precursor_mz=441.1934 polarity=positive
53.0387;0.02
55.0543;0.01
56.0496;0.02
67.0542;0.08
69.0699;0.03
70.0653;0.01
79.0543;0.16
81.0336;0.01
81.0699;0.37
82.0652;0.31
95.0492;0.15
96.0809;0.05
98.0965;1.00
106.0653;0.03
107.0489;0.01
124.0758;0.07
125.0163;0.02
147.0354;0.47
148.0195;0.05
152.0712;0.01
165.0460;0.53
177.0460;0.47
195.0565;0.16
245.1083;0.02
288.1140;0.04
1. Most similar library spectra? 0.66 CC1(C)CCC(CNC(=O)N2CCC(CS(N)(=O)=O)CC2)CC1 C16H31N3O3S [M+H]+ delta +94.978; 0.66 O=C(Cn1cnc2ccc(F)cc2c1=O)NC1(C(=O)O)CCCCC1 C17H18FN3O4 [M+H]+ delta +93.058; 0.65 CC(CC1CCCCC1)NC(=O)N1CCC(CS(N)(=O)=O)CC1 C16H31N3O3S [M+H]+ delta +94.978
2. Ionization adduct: [M+H]+
3. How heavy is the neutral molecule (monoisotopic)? 440.1860
4. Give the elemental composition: C23H25FN4O4
5. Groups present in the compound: methoxy, urea, benzene ring, piperidine, pyrimidine, aryl fluoride
6. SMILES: COc1ccc(NC(=O)N2CCC(Cn3cnc4cc(F)ccc4c3=O)CC2)c(OC)c1
7. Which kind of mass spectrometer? Orbitrap ID-X
8. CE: NCE 60
